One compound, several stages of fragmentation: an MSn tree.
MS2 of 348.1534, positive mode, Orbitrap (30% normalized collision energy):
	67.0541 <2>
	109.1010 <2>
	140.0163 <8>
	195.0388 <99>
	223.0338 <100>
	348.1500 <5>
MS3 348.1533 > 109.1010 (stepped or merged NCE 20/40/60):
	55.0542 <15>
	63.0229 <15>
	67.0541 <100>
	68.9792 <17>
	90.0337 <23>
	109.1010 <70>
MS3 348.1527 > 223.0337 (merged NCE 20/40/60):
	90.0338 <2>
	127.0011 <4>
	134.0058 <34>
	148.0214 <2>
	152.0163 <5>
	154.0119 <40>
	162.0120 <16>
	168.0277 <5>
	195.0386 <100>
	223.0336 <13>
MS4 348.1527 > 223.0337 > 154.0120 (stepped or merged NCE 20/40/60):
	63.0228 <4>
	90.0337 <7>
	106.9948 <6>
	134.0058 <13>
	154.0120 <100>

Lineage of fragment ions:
C18H23FN3OS+ -(C10H10FN3OS)-> C8H13+
C18H23FN3OS+ -(C8H15N)-> C10H8FN2OS+ -(C3H3NO)-> C7H5FNS+
adduct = [M+H]+
formula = C18H22FN3OS
smiles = CN(CC(=O)NCCC1=CCCCC1)c1nc2c(F)cccc2s1
